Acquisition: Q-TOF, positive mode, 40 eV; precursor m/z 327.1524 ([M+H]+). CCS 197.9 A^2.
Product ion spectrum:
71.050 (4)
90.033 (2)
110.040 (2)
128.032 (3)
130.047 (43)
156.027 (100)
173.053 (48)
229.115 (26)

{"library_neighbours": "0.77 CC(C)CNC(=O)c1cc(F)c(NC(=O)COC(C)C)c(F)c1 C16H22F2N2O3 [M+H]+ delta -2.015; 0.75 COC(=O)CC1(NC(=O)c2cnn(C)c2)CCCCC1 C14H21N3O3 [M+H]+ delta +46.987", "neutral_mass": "326.1442", "formula": "C16H20F2N2O3", "fragments": "229.115 C11H15F2N2O+, 173.053 C7H7F2N2O+, 156.027 C7H4F2NO+, 130.047 C6H6F2N+, 128.032 C6H4F2N+, 71.050 C4H7O+", "rdbe": "7", "smiles": "CC(C)CNC(=O)c1cc(F)c(NC(=O)C2CCCO2)c(F)c1", "name": "N-{2,6-difluoro-4-[(2-methylpropyl)carbamoyl]phenyl}oxolane-2-carboxamide"}
